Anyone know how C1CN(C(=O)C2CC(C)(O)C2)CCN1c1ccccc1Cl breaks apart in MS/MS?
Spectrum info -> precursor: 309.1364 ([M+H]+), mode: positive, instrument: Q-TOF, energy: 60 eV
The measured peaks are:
65.0395 [16] C5H5+ / 67.0550 [33] C5H7+ / 91.0551 [12] / 95.0498 [10] C6H7O+ / 118.0658 [84] C8H8N+ / 119.0732 [69] C8H9N+ / 138.0114 [19] C7H5ClN+ / 154.0424 [100] C8H9ClN+
